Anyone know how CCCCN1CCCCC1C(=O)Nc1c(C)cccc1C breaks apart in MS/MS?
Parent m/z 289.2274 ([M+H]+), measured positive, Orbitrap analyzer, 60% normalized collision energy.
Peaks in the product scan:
(56.0492, 6) [C3H6N+] (57.0695, 5) [C4H9+] (70.0647, 2) [C4H8N+] (84.0803, 38) [C5H10N+] (98.0960, 28) [C6H12N+] (112.1118, 2) [C7H14N+] (140.1430, 100) [C9H18N+]
